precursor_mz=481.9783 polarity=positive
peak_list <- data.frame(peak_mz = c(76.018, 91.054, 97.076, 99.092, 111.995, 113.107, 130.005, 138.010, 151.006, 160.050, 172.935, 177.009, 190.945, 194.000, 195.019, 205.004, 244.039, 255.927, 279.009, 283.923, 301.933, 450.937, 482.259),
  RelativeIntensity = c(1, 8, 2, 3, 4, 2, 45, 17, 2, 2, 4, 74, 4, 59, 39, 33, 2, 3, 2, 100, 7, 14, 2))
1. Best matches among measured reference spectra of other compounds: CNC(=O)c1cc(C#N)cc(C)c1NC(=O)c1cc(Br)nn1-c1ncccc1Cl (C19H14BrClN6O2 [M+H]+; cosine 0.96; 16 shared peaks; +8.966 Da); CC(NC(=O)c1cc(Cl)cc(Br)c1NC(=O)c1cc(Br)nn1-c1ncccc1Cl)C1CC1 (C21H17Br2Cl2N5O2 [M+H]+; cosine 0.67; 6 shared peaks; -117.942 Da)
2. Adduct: [M+H]+
3. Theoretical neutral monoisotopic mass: 480.9708
4. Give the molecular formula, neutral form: C18H14BrCl2N5O2
5. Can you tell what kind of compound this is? Pyridines and derivatives / Pyrazolylpyridines
6. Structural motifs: amide, benzene ring, pyridine, pyrazole, aryl chloride, aryl bromide
7. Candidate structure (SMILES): CNC(=O)c1cc(Cl)cc(C)c1NC(=O)c1cc(Br)nn1-c1ncccc1Cl
8. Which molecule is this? Chlorantraniliprole
9. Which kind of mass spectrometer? Orbitrap ID-X
10. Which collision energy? merged NCE 15/20/60
